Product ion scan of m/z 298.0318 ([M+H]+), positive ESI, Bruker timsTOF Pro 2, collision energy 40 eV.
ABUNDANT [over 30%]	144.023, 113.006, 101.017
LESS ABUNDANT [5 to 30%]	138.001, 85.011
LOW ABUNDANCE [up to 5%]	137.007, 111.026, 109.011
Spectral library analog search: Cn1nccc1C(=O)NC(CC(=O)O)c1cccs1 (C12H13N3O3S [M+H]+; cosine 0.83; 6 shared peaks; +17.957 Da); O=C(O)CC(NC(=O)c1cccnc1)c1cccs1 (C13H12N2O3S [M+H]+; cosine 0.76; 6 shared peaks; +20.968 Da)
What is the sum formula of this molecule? C11H11N3O3S2
Major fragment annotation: 144.023 C4H6N3OS+, 138.001 C6H4NOS+, 111.026 C6H7S+, 101.017 C3H5N2S+, 85.011 C4H5S+
Total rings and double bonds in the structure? 8
Functional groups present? carboxylic acid, amide, thiophene
Output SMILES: Cc1nnsc1C(=O)NC(CC(=O)O)c1cccs1
Q: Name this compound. 3-[(4-methyl-1,2,3-thiadiazol-5-yl)formamido]-3-(thiophen-2-yl)propanoic acid
